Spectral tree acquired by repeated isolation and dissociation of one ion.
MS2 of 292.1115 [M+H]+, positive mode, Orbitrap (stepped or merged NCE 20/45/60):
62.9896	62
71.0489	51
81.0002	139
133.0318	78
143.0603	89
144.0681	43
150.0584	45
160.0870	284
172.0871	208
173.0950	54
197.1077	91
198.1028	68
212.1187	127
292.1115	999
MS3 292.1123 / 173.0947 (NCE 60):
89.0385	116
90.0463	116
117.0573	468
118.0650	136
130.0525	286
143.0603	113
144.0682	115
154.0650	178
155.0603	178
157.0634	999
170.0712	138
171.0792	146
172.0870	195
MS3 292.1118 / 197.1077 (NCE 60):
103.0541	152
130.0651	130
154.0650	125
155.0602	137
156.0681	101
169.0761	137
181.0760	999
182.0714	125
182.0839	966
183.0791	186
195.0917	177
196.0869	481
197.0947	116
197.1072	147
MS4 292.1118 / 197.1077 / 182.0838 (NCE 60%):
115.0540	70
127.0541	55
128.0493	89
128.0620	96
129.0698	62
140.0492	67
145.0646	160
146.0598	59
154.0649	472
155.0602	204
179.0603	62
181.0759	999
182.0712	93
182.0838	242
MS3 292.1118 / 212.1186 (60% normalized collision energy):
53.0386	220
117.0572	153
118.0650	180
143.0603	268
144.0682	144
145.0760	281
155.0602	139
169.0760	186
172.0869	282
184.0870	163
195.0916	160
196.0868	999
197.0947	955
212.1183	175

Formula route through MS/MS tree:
C14H18N3O2S+, minus C4H7O2S gives C10H11N3+
C14H18N3O2S+, minus CH5NO2S gives C13H13N2+, minus CH3 gives C12H10N2+
C14H18N3O2S+, minus CH4O2S gives C13H14N3+
What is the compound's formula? C14H17N3O2S. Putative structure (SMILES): Cc1ccc2ncnc(NCC3(S(C)(=O)=O)CC3)c2c1.
